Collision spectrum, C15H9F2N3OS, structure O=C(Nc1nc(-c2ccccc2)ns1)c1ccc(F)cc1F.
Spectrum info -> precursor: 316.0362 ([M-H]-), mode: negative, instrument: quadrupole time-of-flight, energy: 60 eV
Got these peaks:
- tall: 93.0137 [C6H2F-] / 113.0202 [C6H3F2-] / 133.0204
- medium: 73.0075 [C6H-] / 181.0216
- short: 118.0093 [C7HFN-] / 161.0161
CCS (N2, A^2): 169.3
